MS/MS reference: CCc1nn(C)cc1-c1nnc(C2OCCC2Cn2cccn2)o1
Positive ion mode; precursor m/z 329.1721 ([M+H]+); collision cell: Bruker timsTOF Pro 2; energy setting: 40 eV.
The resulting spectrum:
69.034	7	C4H5O+
78.034	4	C5H4N+
80.050	4	C5H6N+
81.045	19	C4H5N2+
83.049	100	C5H7O+
96.044	17
126.055	7
135.079	5
136.087	20
137.071	12	C7H9N2O+
151.087	4	C8H11N2O+
163.098	8	C8H11N4+
231.124	12	C12H15N4O+
261.134	30	C13H17N4O2+
